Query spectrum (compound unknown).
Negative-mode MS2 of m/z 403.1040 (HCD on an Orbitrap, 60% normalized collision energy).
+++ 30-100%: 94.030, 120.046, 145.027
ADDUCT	[M+Cl]-
NEUTRAL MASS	368.1348
PRECURSOR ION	C18H19ClF3N2O3-
FRAGMENTS	145.027 C7H4F3-, 120.046 C7H6NO-, 94.030 C5H4NO-
FORMULA	C18H19F3N2O3
GROUPS	amide, methoxy, benzene ring, pyridine, trifluoromethyl
SMILES	COCCn1cc(C(=O)NC(C)c2cccc(C(F)(F)F)c2)ccc1=O
